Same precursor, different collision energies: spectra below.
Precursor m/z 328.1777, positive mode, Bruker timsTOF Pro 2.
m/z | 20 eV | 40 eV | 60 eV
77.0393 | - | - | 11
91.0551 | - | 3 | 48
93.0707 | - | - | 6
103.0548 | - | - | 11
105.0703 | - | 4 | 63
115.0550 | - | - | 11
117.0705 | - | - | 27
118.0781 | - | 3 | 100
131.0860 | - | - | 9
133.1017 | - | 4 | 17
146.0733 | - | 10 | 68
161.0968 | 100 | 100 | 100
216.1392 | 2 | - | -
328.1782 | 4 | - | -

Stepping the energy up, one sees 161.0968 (C11H13O+) lose its lead to 118.0781 (C9H10+).
Anyone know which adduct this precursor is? [M+H]+
Can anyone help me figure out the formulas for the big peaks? 161.0968 C11H13O+, 133.1017 C10H13+, 118.0781 C9H10+, 117.0705 C9H9+, 115.0550 C9H7+, 77.0393 C6H5+
Molecular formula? C17H21N5O2
SMILES: n1nc(C(N)=O)cn1C1CN(C(=O)c2ccc(C(C)(C)C)cc2)C1
Give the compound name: 1-[1-(4-tert-butylbenzoyl)azetidin-3-yl]-1H-1,2,3-triazole-4-carboxamide
